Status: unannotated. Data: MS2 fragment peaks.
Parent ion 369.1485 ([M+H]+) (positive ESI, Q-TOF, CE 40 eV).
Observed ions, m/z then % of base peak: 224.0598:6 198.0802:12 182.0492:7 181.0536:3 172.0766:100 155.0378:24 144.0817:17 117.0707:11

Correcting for [M+H]+, the parent compound comes out at 369.1485 - 1.0073 = 368.1412 Da.
Formula: C20H21ClN4O, +2.3 ppm, RDBE 12 (one of 99 candidates at 10 ppm).
Proposed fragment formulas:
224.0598 C10H11ClN3O+, loss of C10H11N
198.0802 C9H13ClN3+, loss of C11H9NO
182.0492 C8H9ClN3+, loss of C12H13NO
172.0766 C11H10NO+, loss of C9H12ClN3
155.0378 C7H8ClN2+, loss of C13H14N2O
144.0817 C10H10N+, loss of C10H12ClN3O
Name: 2-[4-(3-chloropyridin-2-yl)piperazine-1-carbonyl]-4,5-dimethyl-1H-indole; Formula: C20H21ClN4O; SMILES: Cc1ccc2[nH]c(C(=O)N3CCN(c4ncccc4Cl)CC3)cc2c1C
